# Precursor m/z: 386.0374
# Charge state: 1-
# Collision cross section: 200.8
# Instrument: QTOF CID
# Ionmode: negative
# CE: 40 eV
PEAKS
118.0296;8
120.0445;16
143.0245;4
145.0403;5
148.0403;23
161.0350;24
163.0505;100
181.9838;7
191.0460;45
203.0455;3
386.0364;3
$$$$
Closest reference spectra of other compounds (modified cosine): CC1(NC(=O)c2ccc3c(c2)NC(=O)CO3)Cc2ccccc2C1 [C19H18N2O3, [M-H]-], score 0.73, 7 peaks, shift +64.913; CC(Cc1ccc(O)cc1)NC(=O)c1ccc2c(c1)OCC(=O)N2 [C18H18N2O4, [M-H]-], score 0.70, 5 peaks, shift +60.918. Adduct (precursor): [M-H]-. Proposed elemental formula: C18H14ClN3O3S. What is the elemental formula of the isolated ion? C18H13ClN3O3S-. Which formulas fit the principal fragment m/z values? 191.0460 C9H7N2O3-; 163.0505 C8H7N2O2-; 161.0350 C8H5N2O2-; 148.0403 C8H6NO2-; 120.0445 C7H6NO-. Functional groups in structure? amide, lactam, benzene ring, thiazole, aryl chloride. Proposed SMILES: O=C1COc2ccc(C(=O)NCCc3nc4cc(Cl)ccc4s3)cc2N1.
